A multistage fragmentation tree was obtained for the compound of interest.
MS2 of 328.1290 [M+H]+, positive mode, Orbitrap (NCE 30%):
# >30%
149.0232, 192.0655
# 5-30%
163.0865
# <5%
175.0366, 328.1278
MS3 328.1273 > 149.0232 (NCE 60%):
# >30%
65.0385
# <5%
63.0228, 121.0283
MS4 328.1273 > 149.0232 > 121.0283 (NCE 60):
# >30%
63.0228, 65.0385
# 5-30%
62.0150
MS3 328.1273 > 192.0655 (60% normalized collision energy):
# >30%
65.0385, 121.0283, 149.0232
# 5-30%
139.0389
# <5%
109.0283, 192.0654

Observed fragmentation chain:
C17H18N3O4+ -(C9H13N3O)-> C8H5O3+ -(CO)-> C7H5O2+
C17H18N3O4+ -(C7H8N2O)-> C10H10NO3+
Formula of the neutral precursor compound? C17H17N3O4. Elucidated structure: O=c1ccc(C2CC2)nn1CCNC(=O)c1ccc2c(c1)OCO2.
